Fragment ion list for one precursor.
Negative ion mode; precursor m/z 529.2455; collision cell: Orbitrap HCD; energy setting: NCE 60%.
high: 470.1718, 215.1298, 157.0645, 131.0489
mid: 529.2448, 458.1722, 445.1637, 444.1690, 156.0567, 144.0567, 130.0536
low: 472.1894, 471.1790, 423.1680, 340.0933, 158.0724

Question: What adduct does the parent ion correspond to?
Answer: [M-H]-
Question: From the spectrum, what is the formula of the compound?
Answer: C31H30N8O
Question: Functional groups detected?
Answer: tertiary amine; aniline nitrogen; benzene ring; piperazine; imidazole; pyrimidine
Question: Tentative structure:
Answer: Cc1cccc(C)c1-n1c(=O)c2cnc(Nc3ccc(N4CCN(C)CC4)cc3)nc2n2c3ccccc3nc12
Question: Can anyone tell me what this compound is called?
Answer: Lck Inhibitor
